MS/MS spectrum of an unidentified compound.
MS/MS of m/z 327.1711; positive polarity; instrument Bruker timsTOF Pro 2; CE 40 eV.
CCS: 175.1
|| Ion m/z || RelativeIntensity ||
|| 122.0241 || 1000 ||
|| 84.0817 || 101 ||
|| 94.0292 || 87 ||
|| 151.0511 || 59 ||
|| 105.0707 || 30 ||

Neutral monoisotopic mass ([M+H]+): 327.1711 - 1.0073 = 326.1638 Da
Q: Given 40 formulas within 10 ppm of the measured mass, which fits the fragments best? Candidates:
C12H22N8OS +0.3 ppm, 100%
C16H23FN2O4 -1.1 ppm, 100%
C19H22N2O3 +2.4 ppm, 100%
C14H23ClN6O +5.0 ppm, 100%
C13H23N6O2P +5.6 ppm, 100%
Candidate C19H22N2O3 preferred (+2.4 ppm, RDBE 10); candidates such as C12H22N8OS achieve the same coverage only with more heteroatom kinds.
Can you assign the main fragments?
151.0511 C7H7N2O2+, loss of C12H16O
122.0241 C6H4NO2+, loss of C13H19NO
105.0707 C8H9+, loss of C11H14N2O3
94.0292 C5H4NO+, loss of C14H19NO2
84.0817 C5H10N+, loss of C14H13NO3; tetrahydropyridinium (piperidine type)
Putative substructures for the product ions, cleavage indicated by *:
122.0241 *C(=O)c1cccnc1O
105.0707 *CCc1ccccc1
94.0292 *c1cccnc1O
84.0817 *C1CCN(*)CC1
The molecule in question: 3-[4-(2-phenylethoxy)piperidine-1-carbonyl]pyridin-2-ol (C19H22N2O3), SMILES O=C(c1cccnc1O)N1CCC(OCCc2ccccc2)CC1.
